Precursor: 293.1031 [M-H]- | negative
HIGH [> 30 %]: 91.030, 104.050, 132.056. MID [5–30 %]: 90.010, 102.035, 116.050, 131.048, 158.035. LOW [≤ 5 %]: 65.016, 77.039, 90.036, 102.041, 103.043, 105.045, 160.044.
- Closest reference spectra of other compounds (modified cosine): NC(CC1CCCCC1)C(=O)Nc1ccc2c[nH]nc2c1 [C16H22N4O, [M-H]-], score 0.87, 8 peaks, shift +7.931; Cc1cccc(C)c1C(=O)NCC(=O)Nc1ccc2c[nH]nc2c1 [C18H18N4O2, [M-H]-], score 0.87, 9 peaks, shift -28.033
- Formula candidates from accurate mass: C9H11FN10O (+0.8 ppm), C11H15ClN8 (-1.5 ppm), C12H19FO7 (-3.8 ppm), C16H14N4O2 (-4.4 ppm), C11H20ClFN4S (+7.7 ppm); 34 CHNOPSFCl formulas within 10 ppm
- So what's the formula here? C16H14N4O2
- what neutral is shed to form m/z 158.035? C8H9NO
- IHD? 12
- Propose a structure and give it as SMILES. c1(C(=O)NCC(=O)Nc2cccc3[nH]ncc23)ccccc1
- Can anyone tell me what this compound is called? N-(1H-indazol-4-yl)-2-(phenylformamido)acetamide
- Instrument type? Bruker timsTOF Pro 2
- Energy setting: 60 eV
- Collision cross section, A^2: 182.0
